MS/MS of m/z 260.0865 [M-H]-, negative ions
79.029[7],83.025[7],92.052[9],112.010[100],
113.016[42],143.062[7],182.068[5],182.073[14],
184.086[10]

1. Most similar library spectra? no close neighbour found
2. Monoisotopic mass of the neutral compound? 261.0936
3. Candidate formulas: C7H14F3N3O4 (+0.5 ppm), C13H15N3OS (+0.7 ppm), C14H16NO2P (+7.3 ppm); 23 CHNOPSFCl formulas within 10 ppm
4. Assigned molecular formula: C13H15N3OS
5. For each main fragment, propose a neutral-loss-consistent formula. 143.062 C9H7N2-, 112.010 C4H4N2S-, 92.052 C6H6N-
6. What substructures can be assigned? amide; benzene ring; thiazole
7. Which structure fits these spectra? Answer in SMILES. CC(=O)Nc1ccccc1CNc1ncc(C)s1
8. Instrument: Bruker timsTOF Pro 2
9. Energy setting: 40 eV
10. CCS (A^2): 160.8
